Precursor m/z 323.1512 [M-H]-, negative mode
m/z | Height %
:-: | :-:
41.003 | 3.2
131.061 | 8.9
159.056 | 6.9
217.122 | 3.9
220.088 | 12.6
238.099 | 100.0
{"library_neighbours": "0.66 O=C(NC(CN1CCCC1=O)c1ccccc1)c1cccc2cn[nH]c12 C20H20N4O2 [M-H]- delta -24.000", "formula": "C18H20N4O2", "smiles": "CC(N)CC(=O)Nc1ccc2c(c1)CCN2C(=O)c1cccnc1", "instrument": "Orbitrap ID-X", "collision_energy": "NCE 45%"}
